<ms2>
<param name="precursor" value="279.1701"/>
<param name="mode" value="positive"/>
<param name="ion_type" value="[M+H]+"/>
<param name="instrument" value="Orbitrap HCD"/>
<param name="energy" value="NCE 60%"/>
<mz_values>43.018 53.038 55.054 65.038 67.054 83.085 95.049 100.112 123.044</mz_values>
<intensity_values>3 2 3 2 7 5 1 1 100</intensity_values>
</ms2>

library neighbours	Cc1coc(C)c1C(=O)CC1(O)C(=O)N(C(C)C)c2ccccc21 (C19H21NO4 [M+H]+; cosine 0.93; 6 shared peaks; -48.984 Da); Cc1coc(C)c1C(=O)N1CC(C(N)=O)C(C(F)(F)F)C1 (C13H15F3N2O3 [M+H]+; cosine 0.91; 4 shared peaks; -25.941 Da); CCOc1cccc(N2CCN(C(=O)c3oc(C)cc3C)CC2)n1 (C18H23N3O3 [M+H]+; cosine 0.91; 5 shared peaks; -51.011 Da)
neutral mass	278.1630
formula	C15H22N2O3
fragments	123.044 C7H7O2+; 83.085 C6H11+; 67.054 C5H7+; 55.054 C4H7+
smiles	Cc1coc(C)c1C(=O)NCC(=O)NC1CCCCC1
